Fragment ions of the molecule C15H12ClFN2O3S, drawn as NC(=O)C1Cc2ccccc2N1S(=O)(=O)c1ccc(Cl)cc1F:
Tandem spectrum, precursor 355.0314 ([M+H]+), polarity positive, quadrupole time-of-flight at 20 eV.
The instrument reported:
118.066 (I=100) <C8H8N+>
162.080 (I=78)
310.010 (I=37) <C14H10ClFNO2S+>
192.953 (I=3) <C6H3ClFO2S+>
CCS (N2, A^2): 172.9
